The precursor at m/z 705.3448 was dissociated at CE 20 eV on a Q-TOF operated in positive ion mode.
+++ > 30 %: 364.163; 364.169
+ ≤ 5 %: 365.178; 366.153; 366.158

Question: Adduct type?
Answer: [2M+Na]+
Question: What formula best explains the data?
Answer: C16H27N3O3S
Question: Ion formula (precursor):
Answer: C32H54N6NaO6S2+
